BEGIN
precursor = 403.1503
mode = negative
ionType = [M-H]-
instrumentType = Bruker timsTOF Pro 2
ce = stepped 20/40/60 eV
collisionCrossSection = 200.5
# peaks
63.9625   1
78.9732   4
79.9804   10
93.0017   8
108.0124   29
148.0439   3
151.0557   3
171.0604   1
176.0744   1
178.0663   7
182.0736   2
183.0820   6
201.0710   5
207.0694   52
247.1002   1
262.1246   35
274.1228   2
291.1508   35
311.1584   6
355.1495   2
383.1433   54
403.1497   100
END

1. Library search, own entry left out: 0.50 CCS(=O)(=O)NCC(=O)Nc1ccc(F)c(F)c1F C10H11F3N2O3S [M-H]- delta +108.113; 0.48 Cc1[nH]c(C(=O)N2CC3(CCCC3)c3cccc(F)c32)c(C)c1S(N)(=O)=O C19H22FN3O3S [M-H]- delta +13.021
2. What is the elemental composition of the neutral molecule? C21H25FN2O3S
3. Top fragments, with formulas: 383.1433 C21H23N2O3S-; 291.1508 C19H19N2O-; 207.0694 C14H9NO-
4. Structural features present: amide; sulfonamide; benzene ring; piperidine; aryl fluoride
5. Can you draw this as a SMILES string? CCS(=O)(=O)N1CCC(C(=O)NCc2ccc(-c3ccccc3)cc2F)CC1
6. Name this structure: 1-(ethanesulfonyl)-N-({3-fluoro-[1,1'-biphenyl]-4-yl}methyl)piperidine-4-carboxamide
